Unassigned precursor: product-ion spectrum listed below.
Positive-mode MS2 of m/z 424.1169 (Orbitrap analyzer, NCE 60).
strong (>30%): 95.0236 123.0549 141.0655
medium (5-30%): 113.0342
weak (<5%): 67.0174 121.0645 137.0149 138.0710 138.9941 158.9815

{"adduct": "[M+H]+", "formula": "C21H18ClN5O3", "name": "N-(4-{[5-(4-CHLOROPHENYL)-1,3,4-OXADIAZOL-2-YL]METHOXY}PHENYL)-1-ETHYL-1H-PYRAZOLE-3-CARBOXAMIDE", "smiles": "CCn1ccc(C(=O)Nc2ccc(OCc3nnc(-c4ccc(Cl)cc4)o3)cc2)n1"}
